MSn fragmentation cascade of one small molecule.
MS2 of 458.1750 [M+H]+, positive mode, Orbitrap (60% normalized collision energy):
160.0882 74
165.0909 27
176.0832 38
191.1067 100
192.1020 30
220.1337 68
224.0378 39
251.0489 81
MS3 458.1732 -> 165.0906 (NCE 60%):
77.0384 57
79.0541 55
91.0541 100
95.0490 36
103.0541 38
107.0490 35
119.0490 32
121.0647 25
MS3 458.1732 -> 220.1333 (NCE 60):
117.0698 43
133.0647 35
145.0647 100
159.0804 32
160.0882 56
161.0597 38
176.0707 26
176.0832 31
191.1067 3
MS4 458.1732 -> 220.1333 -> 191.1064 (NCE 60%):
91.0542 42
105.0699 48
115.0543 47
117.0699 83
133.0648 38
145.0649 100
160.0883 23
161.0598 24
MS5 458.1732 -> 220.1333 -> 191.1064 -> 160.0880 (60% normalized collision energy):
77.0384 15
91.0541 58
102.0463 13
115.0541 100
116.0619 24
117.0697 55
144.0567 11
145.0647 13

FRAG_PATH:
C23H28N3O5S+ -(C13H15N3O3S)-> C10H13O2+
C23H28N3O5S+ -(C10H10N2O3S)-> C13H18NO2+ -(CH3N)-> C12H15O2+ -(CH3O)-> C11H12O+
FORMULA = C23H27N3O5S
SMILES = c12cc(OC)c(OC)cc1CCN(Cc1nc3sc(C(=O)OCC)c(C)c3c(=O)[nH]1)C2C
